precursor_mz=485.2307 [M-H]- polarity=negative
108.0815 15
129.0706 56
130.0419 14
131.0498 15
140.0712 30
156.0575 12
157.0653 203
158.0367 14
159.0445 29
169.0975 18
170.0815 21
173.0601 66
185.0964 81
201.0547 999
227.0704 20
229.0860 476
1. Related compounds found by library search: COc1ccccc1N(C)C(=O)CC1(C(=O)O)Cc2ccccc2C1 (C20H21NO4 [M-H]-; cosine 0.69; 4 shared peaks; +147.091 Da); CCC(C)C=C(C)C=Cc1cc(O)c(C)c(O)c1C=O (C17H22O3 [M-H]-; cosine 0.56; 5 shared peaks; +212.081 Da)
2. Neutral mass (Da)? 486.2366
3. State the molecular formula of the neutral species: C26H34N2O7
4. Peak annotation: 229.0860 C14H13O3-, 201.0547 C12H9O3-, 157.0653 C11H9O-
5. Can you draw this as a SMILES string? c1(=O)oc2c(C)c(OCC(=O)NC(CC(C)C)C(=O)NCCCC(=O)O)ccc2c2c1CCCC2
6. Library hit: EiM07-17383
7. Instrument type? Orbitrap ID-X, MSn scans merged into one pseudo-MS2
8. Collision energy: NCE 20/30/40/60 merged
